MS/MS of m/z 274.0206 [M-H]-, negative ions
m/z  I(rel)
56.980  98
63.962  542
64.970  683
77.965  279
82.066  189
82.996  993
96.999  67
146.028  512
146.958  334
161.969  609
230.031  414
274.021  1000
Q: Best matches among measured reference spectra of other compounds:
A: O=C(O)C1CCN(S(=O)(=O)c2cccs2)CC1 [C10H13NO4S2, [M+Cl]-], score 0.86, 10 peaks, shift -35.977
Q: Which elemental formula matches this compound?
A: C10H13NO4S2
Q: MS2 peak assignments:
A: 161.969 C4H4NO2S2-; 82.996 C4H3S-; 64.970 HO2S-
Q: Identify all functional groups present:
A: carboxylic acid; sulfonamide; piperidine; thiophene
Q: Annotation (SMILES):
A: O=C(O)C1CCN(S(=O)(=O)c2ccsc2)CC1
Q: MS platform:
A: Orbitrap ID-X, MSn scans merged into one pseudo-MS2
Q: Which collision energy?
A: NCE 20/30/40/60 merged
